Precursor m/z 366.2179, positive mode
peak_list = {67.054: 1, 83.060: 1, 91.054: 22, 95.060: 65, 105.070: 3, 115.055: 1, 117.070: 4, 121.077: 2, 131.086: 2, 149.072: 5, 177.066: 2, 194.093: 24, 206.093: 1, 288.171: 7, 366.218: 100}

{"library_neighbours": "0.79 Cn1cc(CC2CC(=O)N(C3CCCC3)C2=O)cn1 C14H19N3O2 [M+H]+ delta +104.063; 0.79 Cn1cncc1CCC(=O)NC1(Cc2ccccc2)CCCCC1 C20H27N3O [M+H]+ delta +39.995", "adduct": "[M+H]+", "candidate_formulas": "C22H27N3O2 (+0.8 ppm), C15H27N9S (-1.1 ppm), C14H28F5N3O2 (+1.2 ppm), C17H25F2N7 (-9.1 ppm); 33 CHNOPSFCl formulas within 10 ppm", "formula": "C22H27N3O2", "fragments": "288.171 C16H22N3O2+, 194.093 C9H12N3O2+, 149.072 C8H9N2O+, 95.060 C5H7N2+, 91.054 C7H7+", "groups": "imide, benzene ring, pyrazole", "smiles": "O=C1CC(Cc2cnn(C)c2)C(=O)N1CC1CCC(c2ccccc2)CC1", "instrument": "Bruker timsTOF Pro 2", "collision_energy": "20/40/60 eV combined", "ccs": "192.9"}
